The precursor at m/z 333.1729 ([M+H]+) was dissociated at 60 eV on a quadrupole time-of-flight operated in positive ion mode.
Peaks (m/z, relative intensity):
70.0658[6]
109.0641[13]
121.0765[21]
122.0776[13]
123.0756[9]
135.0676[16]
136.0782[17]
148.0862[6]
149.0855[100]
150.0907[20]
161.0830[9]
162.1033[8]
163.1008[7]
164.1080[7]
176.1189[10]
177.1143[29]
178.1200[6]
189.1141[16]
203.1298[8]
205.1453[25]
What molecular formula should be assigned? C17H21FN4O2
Predicted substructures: alcohol, aniline nitrogen, benzene ring, pyrrolidine, pyrimidine, aryl fluoride
Which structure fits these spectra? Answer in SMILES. OC(CNc1cc(N2CCCC2)ncn1)COc1cccc(F)c1
